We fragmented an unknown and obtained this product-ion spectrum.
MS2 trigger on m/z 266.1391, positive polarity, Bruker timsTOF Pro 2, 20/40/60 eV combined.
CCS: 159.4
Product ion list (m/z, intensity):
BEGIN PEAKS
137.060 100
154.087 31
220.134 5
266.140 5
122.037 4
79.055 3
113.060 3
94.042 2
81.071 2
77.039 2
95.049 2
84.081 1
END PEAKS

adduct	[M+H]+
neutral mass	265.1314
formula	C14H19NO4
name	2-cyclopropyl-2-[(5-ethyl-3-methylfuran-2-yl)formamido]propanoic acid
smiles	CCc1cc(C)c(C(=O)NC(C)(C(=O)O)C2CC2)o1
